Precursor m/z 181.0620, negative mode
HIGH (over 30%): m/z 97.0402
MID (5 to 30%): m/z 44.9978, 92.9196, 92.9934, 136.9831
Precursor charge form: [M-H]-
Mass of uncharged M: 182.0691
Which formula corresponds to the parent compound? C8H10N2O3
Which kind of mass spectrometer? Orbitrap ID-X
Which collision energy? NCE 30%
